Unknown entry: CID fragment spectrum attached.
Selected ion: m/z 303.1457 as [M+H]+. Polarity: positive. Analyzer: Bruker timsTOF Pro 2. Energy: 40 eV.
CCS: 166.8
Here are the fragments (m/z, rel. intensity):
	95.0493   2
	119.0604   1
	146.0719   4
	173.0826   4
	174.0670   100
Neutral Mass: 302.1379
Precursor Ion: C15H19N4O3+
Fragments: 174.0670 C9H8N3O+, 173.0826 C9H9N4+, 146.0719 C8H8N3+
Formula: C15H18N4O3
Rdbe: 9
Groups: carboxylic acid; amide; pyrazole; pyrimidine
Smiles: Cc1cc(C)n2ncc(C(=O)NC3CCCC3C(=O)O)c2n1
Name: (1S,2R)-2-{5,7-dimethylpyrazolo[1,5-a]pyrimidine-3-amido}cyclopentane-1-carboxylic acid
